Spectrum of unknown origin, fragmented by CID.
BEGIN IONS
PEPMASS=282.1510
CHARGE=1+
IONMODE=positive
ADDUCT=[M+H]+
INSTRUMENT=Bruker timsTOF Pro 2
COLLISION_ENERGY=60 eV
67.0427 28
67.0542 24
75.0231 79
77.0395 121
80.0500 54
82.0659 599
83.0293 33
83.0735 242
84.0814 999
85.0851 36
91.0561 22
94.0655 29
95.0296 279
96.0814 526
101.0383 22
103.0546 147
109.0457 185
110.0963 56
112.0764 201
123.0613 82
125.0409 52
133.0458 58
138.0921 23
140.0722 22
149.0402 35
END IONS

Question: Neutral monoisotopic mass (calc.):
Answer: 281.1427
Question: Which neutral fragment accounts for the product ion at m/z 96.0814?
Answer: C9H11FO3
Question: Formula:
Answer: C15H20FNO3
Question: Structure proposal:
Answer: COC(C)C(=O)N1CCCC1COc1ccc(F)cc1
